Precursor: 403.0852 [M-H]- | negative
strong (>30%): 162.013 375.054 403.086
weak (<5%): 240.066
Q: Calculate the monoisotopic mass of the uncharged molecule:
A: 404.0919
Q: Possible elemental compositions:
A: C19H15F3N4OS (+1.5 ppm), C14H10F2N10O3 (+4.8 ppm), C8H21ClF4N8S2 (-7.5 ppm), C13H20F4N4O2S2 (-9.7 ppm); 218 CHNOPSFCl formulas within 10 ppm
Q: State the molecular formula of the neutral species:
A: C19H15F3N4OS
Q: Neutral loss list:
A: C2H4 (ethylene) to 375.054
Q: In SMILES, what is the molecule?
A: O=C(NC1(c2cccc(C(F)(F)F)c2)CCC1)c1cnc(-c2ncccn2)s1
Q: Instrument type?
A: Bruker timsTOF Pro 2
Q: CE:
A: stepped 20/40/60 eV
Q: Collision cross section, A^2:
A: 197.8
